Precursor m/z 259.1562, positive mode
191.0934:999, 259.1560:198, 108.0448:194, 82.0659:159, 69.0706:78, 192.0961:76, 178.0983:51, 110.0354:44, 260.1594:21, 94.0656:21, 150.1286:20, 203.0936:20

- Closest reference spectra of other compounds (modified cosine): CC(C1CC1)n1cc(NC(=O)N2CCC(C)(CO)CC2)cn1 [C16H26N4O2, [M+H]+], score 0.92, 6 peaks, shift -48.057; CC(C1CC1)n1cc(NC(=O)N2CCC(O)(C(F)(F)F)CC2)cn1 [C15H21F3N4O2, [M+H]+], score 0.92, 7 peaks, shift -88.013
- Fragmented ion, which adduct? [M+H]+
- Determine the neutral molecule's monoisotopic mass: 258.1481
- Candidate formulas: C14H18N4O (+3.3 ppm), C13H23ClN2O (-3.7 ppm), C8H20F2N4O3 (-5.5 ppm), C7H15FN10 (+9.3 ppm); 11 CHNOPSFCl formulas within 10 ppm
- From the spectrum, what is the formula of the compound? C14H18N4O
- Annotation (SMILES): CC(C1CC1)n1cc(NC(=O)c2cccn2C)cn1
- Compound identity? N-[1-(1-cyclopropylethyl)-1H-pyrazol-4-yl]-1-methyl-1H-pyrrole-2-carboxamide
- MS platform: Bruker timsTOF Pro 2
- Energy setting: 20 eV
